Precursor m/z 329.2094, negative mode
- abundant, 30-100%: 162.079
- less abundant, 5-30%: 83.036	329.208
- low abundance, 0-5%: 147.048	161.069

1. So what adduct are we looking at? [M-H]-
2. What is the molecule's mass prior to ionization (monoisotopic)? 330.2168
3. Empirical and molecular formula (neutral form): C17H26N6O
4. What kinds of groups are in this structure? amide, pyrimidine
5. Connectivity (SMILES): Cc1nc2ncnn2c(NC2CCCC(C(=O)NC(C)C)C2)c1C
6. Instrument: Bruker timsTOF Pro 2
7. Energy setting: 40 eV
8. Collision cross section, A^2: 195.1
